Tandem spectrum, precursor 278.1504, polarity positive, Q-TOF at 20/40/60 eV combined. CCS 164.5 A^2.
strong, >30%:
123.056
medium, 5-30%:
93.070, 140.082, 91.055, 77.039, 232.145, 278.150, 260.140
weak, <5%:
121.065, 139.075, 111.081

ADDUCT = [M+H]+
FORMULA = C14H19N3O3
GROUPS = carboxylic acid; amide; pyrazole
SMILES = Cc1cn(C)nc1C(=O)NC1CC2CC(C(=O)O)CC21
